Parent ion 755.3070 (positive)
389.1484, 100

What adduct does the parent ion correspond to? [2M+Na]+. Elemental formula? C21H22N2O4. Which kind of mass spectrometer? Bruker timsTOF Pro 2. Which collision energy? 40 eV. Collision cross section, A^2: 269.1.
